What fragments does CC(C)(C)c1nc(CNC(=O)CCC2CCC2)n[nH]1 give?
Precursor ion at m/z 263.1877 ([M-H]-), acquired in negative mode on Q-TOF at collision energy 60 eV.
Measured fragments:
137.083(100)
137.095(62)
153.114(32)
108.057(24)
94.066(16)
126.092(14)
124.088(6)
109.064(3)
122.071(3)
108.082(3)
151.098(2)
121.066(2)
